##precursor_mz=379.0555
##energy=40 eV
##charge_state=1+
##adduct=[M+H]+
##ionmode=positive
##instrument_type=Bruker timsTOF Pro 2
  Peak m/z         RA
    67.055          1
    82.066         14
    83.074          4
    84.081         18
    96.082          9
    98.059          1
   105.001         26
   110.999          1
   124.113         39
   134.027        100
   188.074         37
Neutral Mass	378.0475
Diagnostic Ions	84.081 = tetrahydropyridinium (piperidine type)
Formula	C14H19ClN2O4S2
Smiles	O=S(=O)(NC1CCCN(S(=O)(=O)C2CC2)C1)c1ccccc1Cl
